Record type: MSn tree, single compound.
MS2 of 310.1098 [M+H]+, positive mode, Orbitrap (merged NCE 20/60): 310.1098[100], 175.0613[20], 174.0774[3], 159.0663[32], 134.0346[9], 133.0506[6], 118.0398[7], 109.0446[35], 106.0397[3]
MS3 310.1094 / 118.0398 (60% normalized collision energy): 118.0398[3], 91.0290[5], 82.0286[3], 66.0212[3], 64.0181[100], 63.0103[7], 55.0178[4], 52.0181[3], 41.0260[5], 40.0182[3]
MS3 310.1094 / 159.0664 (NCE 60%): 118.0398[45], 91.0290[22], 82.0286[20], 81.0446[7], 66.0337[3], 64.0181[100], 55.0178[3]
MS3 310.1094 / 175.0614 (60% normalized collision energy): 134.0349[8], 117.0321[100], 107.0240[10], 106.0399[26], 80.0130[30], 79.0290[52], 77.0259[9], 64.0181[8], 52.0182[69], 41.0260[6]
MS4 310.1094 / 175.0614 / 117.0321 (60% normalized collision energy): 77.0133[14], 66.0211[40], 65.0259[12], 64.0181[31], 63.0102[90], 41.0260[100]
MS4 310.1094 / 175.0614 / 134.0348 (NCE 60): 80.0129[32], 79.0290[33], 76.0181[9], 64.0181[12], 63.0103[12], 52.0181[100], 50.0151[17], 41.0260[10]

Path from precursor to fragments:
C16H13FN5O+, minus C10H9FN2O gives C6H4N3+
Q: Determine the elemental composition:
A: C16H12FN5O
Q: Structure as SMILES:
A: Cc1nnc2ccc(-c3noc(Cc4ccc(F)cc4)n3)cn12
Q: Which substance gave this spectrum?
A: 5-[(4-FLUOROPHENYL)METHYL]-3-{3-METHYL-[1,2,4]TRIAZOLO[4,3-A]PYRIDIN-6-YL}-1,2,4-OXADIAZOLE
